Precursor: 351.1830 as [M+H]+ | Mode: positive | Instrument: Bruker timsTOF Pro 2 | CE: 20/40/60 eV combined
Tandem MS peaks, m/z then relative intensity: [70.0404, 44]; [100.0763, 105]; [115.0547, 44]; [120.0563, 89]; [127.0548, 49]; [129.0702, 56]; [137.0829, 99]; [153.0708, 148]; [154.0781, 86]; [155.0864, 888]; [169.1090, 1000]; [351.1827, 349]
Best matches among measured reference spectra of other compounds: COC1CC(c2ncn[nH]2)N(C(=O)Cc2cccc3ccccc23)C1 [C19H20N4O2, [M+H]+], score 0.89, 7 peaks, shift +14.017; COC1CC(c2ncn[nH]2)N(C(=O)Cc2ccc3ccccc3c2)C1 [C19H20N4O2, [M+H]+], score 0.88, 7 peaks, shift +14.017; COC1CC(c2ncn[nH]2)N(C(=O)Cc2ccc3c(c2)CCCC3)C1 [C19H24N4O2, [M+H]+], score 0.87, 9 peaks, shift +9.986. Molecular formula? C20H22N4O2. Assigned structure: COC1CC(c2ncn[nH]2)N(C(=O)C(C)c2ccc3ccccc3c2)C1. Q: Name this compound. 1-[(2S,4R)-4-methoxy-2-(1H-1,2,4-triazol-5-yl)pyrrolidin-1-yl]-2-(naphthalen-2-yl)propan-1-one.
